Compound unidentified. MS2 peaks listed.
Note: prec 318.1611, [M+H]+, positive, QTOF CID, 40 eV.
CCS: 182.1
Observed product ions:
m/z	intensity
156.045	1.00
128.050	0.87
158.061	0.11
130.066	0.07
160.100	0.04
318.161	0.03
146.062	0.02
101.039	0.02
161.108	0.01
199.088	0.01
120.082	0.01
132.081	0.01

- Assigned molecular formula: C20H19N3O
- Propose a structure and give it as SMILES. O=C(c1cncc2ccccc12)N1CCN(c2ccccc2)CC1
